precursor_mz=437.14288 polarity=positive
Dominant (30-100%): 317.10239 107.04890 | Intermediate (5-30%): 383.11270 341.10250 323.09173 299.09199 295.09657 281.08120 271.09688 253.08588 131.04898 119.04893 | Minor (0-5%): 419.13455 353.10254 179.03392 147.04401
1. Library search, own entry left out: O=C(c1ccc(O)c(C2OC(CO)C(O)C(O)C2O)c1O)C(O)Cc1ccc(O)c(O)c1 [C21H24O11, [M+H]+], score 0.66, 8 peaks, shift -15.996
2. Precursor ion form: [M+H]+
3. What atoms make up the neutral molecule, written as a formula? C21H24O10
4. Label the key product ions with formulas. 317.10239 C17H17O6+; 281.08120 C17H13O4+; 107.04890 C7H7O+
5. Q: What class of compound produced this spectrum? Chalcones and dihydrochalcones
6. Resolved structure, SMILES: O=C(c1ccc(O)c(C2OC(CO)C(O)C(O)C2O)c1O)C(O)Cc1ccc(O)cc1
7. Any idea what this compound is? Coatlin A
8. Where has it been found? Pterocarpus marsupium, Crotalaria trichotoma
9. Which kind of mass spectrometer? Orbitrap ID-X
10. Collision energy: stepped or merged NCE 15/20/60
